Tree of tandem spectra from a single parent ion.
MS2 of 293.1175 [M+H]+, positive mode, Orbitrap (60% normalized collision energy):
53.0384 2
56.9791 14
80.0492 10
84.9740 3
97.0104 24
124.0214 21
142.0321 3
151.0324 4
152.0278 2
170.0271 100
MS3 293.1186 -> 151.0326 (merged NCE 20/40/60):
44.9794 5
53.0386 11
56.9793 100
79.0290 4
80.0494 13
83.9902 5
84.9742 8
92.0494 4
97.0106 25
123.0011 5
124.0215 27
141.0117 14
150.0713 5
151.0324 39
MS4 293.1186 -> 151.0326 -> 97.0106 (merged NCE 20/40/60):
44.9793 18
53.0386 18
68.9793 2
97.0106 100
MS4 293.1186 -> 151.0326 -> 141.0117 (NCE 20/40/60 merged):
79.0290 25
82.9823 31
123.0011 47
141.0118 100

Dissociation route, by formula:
C12H17N6OS+ -(C5H10N4O)-> C7H7N2S+ -(C2H2N2)-> C5H5S+
{"formula": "C12H16N6OS", "smiles": "c1(C(=O)NC(c2nn[nH]n2)C(C)C)csc(C2CC2)n1"}
